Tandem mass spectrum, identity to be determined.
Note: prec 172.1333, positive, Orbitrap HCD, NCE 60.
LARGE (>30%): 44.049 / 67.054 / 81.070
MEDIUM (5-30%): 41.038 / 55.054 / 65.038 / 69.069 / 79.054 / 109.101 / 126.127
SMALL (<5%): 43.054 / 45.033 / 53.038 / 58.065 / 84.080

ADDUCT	[M+H]+
FORMULA	C9H17NO2
GROUPS	carboxylic acid; primary amine
SMILES	CC(N)(C(=O)O)C1CCCCC1
NAME	2-amino-2-cyclohexylpropanoic acid
